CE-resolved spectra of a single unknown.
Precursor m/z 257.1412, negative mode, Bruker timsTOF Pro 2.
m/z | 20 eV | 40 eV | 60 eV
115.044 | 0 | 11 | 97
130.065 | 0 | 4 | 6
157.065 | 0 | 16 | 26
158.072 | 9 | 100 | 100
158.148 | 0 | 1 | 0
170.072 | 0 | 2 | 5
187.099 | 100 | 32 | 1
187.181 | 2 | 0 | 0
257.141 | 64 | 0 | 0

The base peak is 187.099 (C10H11N4-) when the collision energy is low and 158.072 (C9H8N3-) when it is high.
Question: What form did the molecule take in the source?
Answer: [M-H]-
Question: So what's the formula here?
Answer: C14H18N4O
Question: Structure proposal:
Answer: CCCC(=O)NCCc1nc(-c2ccccc2)n[nH]1
Question: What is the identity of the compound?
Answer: N-[2-(3-phenyl-1H-1,2,4-triazol-5-yl)ethyl]butanamide
